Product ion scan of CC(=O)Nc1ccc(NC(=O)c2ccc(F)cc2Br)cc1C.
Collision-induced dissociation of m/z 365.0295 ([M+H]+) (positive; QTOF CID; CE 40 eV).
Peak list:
TALL: 200.9351 [C7H3BrFO+]. MEDIUM: 106.0653 [C7H8N+]; 121.0767; 132.0449 [C8H6NO+]; 172.9400 [C6H3BrF+]. SHORT: 124.0762.
